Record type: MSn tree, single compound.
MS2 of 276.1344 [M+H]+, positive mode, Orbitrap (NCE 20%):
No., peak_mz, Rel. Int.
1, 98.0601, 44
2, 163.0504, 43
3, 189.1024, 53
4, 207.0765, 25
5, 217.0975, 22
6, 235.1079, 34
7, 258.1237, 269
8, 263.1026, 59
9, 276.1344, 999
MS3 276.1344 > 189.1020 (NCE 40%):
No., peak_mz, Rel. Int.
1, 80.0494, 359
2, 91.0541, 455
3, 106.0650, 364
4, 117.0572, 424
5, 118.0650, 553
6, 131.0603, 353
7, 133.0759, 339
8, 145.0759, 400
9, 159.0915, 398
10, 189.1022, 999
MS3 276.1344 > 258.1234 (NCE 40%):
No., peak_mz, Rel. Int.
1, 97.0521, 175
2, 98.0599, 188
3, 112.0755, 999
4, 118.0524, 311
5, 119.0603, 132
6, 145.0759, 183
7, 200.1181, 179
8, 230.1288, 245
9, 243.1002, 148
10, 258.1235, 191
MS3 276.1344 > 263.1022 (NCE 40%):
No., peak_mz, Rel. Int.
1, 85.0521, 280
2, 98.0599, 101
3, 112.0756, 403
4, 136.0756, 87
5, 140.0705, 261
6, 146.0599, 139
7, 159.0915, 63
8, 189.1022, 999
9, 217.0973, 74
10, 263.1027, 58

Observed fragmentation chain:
C14H18N3O3+ -(C3H5NO2)-> C11H13N2O+
C14H18N3O3+ -(H2O)-> C14H16N3O2+
1. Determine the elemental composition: C14H17N3O3
2. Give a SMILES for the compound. CNC(=O)c1ccc(C(=O)N2CCOCC23CC3)cn1
3. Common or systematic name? N-methyl-5-{7-oxa-4-azaspiro[2.5]octane-4-carbonyl}pyridine-2-carboxamide
